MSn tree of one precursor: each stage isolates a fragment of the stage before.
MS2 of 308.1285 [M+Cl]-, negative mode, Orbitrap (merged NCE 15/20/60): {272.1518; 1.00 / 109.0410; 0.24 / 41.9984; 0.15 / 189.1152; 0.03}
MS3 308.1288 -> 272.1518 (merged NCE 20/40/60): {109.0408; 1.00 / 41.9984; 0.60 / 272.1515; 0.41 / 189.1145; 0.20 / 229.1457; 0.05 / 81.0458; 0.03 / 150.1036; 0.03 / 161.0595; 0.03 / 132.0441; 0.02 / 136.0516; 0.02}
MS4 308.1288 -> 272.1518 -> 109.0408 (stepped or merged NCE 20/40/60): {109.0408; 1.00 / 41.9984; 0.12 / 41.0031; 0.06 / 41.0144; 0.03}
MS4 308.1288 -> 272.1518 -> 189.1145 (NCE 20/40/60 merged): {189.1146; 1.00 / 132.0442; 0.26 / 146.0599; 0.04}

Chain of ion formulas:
C14H19ClN5O- -(ClH)-> C14H18N5O- -(C9H13N3)-> C5H5N2O-
Q: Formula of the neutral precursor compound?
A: C14H19N5O
Q: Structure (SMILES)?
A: Cc1cc(=O)[nH]c(CNc2cc(CC(C)C)ncn2)n1
